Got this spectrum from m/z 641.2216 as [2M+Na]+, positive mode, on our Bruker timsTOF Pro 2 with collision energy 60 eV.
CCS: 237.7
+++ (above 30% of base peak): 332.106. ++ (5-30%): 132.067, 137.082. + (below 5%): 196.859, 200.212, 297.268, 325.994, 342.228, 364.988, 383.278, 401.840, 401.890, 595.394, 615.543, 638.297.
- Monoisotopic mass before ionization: 309.1147
- Proposed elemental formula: C14H19N3O3S
- Structure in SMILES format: Cc1ccc(CO)cc1NS(=O)(=O)c1cn(C(C)C)cn1
- Identified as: N-[5-(hydroxymethyl)-2-methylphenyl]-1-(propan-2-yl)-1H-imidazole-4-sulfonamide
